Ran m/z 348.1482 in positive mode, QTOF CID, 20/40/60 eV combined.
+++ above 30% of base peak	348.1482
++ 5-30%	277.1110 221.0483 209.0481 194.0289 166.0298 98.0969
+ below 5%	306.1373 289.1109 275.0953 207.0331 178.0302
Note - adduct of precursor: [M+H]+
Which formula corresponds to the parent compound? C18H22ClN3O2
Molecular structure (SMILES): COc1ccc2ncc(Cl)c(N3CCCC(CNC(C)=O)C3)c2c1
